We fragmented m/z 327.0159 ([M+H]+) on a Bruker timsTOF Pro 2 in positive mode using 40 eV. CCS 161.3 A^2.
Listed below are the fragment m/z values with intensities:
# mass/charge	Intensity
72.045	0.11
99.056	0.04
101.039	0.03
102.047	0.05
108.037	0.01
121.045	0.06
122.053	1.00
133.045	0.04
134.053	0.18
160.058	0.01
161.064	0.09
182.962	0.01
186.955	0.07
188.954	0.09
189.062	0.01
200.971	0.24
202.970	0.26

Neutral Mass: 326.0066
Precursor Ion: C13H13BrFN2O2+
Fragments: 200.971 C8H7BrF+, 186.955 C7H5BrF+, 134.053 C9H7F+, 133.045 C9H6F+, 122.053 C8H7F+, 121.045 C8H6F+, 102.047 C8H6+, 72.045 C3H6NO+
Formula: C13H12BrFN2O2
Rdbe: 8
Groups: amide; benzene ring; aryl fluoride; aryl bromide
Smiles: Cc1oncc1NC(=O)CCc1cc(F)ccc1Br
Name: 3-(2-bromo-5-fluorophenyl)-N-(5-methyl-1,2-oxazol-4-yl)propanamide
